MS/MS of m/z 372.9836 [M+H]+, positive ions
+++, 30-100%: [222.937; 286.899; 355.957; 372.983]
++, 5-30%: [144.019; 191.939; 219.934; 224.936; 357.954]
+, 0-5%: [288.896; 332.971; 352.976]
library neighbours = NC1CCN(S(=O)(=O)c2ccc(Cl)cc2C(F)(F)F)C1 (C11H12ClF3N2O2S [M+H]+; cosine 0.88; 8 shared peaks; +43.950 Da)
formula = C11H12BrF3N2O2S
smiles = NC1CCN(S(=O)(=O)c2ccc(Br)cc2C(F)(F)F)C1
instrument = Bruker timsTOF Pro 2
collision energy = 20/40/60 eV combined
ccs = 169.6
